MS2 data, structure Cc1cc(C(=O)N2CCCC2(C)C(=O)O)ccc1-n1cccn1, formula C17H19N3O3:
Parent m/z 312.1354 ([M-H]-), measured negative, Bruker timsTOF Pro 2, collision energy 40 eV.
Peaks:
over 30% at m/z 157.0772 [C10H9N2-].
5 to 30% at m/z 224.0830 [C13H10N3O-]	239.1196 [C15H15N2O-].
up to 5% at m/z 110.0609 [C6H8NO-]	156.0686 [C7H10NO3-]	211.1249.
